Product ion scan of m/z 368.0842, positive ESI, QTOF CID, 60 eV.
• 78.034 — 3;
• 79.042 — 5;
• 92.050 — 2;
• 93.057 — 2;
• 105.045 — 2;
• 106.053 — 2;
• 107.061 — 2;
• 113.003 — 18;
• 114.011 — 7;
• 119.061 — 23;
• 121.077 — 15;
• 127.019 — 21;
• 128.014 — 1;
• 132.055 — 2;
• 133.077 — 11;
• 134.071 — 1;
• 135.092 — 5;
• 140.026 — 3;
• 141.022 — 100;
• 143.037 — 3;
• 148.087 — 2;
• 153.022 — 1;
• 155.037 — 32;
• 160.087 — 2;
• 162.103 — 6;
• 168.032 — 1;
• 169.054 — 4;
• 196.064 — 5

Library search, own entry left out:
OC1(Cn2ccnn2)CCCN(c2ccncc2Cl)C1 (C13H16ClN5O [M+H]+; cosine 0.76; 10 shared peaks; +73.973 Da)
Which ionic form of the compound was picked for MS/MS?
[M+H]+
Elemental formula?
C16H18ClN3O3S
Peak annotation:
155.037 C7H8ClN2+, 141.022 C6H6ClN2+, 119.061 C7H7N2+
Please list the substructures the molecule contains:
methoxy; sulfonamide; benzene ring; pyridine; piperazine; aryl chloride
Candidate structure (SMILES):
COc1ccc(S(=O)(=O)N2CCN(c3ccncc3Cl)CC2)cc1
